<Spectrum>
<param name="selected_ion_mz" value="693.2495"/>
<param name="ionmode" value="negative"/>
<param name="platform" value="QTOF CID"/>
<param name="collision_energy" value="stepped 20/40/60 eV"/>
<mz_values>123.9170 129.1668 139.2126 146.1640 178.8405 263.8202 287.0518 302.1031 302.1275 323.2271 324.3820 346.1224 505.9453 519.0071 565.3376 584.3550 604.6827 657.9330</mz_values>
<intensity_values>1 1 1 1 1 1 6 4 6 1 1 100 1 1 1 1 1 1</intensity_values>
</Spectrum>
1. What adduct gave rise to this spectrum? [2M-H]-
2. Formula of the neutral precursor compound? C17H18FN3O4
3. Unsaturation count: 10
